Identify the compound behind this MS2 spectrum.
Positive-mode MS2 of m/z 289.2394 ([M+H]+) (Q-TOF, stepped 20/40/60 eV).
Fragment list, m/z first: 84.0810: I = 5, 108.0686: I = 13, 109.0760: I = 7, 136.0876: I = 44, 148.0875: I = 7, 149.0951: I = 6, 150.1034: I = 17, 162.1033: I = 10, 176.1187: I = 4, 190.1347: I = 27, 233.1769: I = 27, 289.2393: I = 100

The [M+H]+ assignment implies a neutral mass of 289.2394 - 1.0073 = 288.2321 Da.
Candidates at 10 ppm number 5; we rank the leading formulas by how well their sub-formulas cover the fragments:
C17H28N4 +2.5 ppm, 100%
C16H33ClN2 -3.8 ppm, 3%
C14H32N4S -9.2 ppm, 3%
The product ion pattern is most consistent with C17H28N4 (mass error +2.5 ppm, RDBE 6).
Breaking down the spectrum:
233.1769 C13H21N4+, loss of C4H8
190.1347 C11H16N3+, loss of C6H13N
162.1033 C9H12N3+, loss of C8H17N
150.1034 C8H12N3+, loss of C9H17N
136.0876 C7H10N3+, loss of C10H19N
109.0760 C6H9N2+, loss of C11H20N2
108.0686 C6H8N2+, loss of C11H21N2
Fragment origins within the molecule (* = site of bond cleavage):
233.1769 *CC(*)NC1CCN(c2cc(C)nc(C)n2)CC1
190.1347 *C1CCN(c2cc(C)nc(C)n2)CC1
109.0760 *c1cc(C)nc(C)n1
108.0686 *c1cc(C)nc(C)n1
Final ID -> n1c(C)cc(N2CCC(NC3CCC3(C)C)CC2)nc1C | C17H28N4
